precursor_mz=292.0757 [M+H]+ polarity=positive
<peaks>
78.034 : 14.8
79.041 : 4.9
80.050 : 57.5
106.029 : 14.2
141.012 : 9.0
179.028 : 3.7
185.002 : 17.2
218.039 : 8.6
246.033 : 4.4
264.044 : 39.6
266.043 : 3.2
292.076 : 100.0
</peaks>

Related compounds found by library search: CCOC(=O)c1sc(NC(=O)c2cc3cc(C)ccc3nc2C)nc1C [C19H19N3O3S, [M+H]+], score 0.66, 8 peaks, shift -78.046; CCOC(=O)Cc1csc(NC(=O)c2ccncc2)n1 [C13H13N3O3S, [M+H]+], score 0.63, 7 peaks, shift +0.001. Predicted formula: C13H13N3O3S. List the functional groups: ester; amide; pyridine; thiazole. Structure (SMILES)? CCOC(=O)c1sc(NC(=O)c2cccnc2)nc1C. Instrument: Bruker timsTOF Pro 2. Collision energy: stepped 20/40/60 eV. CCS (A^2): 171.8.
